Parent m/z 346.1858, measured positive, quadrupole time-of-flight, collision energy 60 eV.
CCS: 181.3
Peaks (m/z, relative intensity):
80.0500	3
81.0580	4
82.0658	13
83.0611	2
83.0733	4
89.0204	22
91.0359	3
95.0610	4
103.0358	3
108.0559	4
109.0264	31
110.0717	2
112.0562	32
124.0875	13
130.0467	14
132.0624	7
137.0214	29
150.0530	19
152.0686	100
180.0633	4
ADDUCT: [M+H]+
PRECURSOR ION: C15H23F3N5O+
FRAGMENTS: 152.0686 C6H9F3N+; 137.0214 C5H4F3O+; 112.0562 C6H7FN+; 109.0264 C4H4F3+; 89.0204 C4H3F2+
FORMULA: C15H22F3N5O
SMILES: CN1CC(C(=O)N2CCN(c3cnn(C)c3)CC2)C(C(F)(F)F)C1
